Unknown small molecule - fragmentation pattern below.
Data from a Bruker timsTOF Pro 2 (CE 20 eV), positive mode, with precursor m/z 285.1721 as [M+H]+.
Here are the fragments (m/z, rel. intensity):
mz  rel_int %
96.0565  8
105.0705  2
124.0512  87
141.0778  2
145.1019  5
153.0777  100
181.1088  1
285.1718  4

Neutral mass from [M+H]+: 285.1721 - 1.0073 = 284.1648 Da.
Searched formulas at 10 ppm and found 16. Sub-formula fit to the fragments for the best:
C13H21FN4O2 -0.1 ppm, 99%
C16H20N4O +3.9 ppm, 99%
C16H28S2 +5.6 ppm, 50%
C13H24N4OS -7.9 ppm, 99%
C9H17FN10 +9.3 ppm, 7%
Coverage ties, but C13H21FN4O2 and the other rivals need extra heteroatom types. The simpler C16H20N4O is right (+3.9 ppm; RDBE 9).
The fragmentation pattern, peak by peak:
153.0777 C6H9N4O+, loss of C10H12
145.1019 C11H13+, loss of C5H8N4O
124.0512 C5H6N3O+, loss of C11H15N
96.0565 C4H6N3+, loss of C12H15NO
Identification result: 1-(3,3-dimethyl-2-phenylazetidin-1-yl)-2-(3-methyl-1H-1,2,4-triazol-5-yl)ethan-1-one (C16H20N4O) with SMILES c1(CC(=O)N2CC(C)(C)C2c2ccccc2)nc(C)n[nH]1.
